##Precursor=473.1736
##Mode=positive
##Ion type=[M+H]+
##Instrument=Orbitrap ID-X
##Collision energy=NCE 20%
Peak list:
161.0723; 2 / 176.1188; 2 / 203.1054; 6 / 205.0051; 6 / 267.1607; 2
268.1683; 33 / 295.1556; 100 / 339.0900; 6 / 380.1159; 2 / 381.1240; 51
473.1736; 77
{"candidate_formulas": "C12H28F4N8O3S2 (+0.3 ppm), C27H25ClN4O2 (-0.6 ppm), C16H24N8O9 (-0.6 ppm), C18H34Cl2N4O4S (-3.1 ppm), C25H24N6O2S (-3.9 ppm); 159 CHNOPSFCl formulas within 5 ppm", "formula": "C27H25ClN4O2", "fragments": "381.1240 C21H20ClN3O2+, 339.0900 C19H16ClN2O2+, 295.1556 C17H19N4O+, 205.0051 C11H6ClO2+", "smiles": "O=C(c1ccc(-c2ccc(Cl)cc2)o1)N(Cc1ccccn1)c1ccc(N2CCNCC2)cc1", "name": "MK2-IN-1"}
